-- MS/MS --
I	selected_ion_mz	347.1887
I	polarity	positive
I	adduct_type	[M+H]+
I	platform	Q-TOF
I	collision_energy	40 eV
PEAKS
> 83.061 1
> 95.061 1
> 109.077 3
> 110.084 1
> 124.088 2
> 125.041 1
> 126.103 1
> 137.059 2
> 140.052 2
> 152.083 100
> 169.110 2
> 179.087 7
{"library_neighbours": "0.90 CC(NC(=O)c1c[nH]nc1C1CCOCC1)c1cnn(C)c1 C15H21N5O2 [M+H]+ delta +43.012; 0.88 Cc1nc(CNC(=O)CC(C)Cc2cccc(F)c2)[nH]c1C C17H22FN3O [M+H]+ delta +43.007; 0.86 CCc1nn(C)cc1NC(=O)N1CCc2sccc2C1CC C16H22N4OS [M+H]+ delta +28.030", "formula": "C18H23FN4O2", "precursor_ion": "C18H24FN4O2+", "smiles": "Cc1nn(C)c(C)c1NC(=O)NC1CC(C)(C)Oc2cc(F)ccc21", "name": "1-(7-fluoro-2,2-dimethyl-3,4-dihydro-2H-1-benzopyran-4-yl)-3-(1,3,5-trimethyl-1H-pyrazol-4-yl)urea"}
